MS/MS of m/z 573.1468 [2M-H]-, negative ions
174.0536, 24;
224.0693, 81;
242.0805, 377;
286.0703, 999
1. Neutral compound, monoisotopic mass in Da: 287.0769
2. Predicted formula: C13H12F3NO3
3. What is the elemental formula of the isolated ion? C26H23F6N2O6-
4. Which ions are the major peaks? 224.0693 C12H9F3N-
5. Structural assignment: Cc1c(NC(=O)C2CC2C(=O)O)cccc1C(F)(F)F
6. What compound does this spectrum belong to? 2-{[2-methyl-3-(trifluoromethyl)phenyl]carbamoyl}cyclopropane-1-carboxylic acid
7. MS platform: Bruker timsTOF Pro 2
8. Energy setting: 40 eV
9. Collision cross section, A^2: 281.5
